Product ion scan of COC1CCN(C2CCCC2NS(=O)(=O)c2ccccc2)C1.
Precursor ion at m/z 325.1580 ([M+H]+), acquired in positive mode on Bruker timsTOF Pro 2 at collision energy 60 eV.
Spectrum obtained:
77.0384 100
136.1123 12
70.0645 6
67.0539 6
108.0811 5
141.0017 4
140.1079 3
80.0490 3
81.0698 3
68.0495 3
134.0969 3
94.0657 3
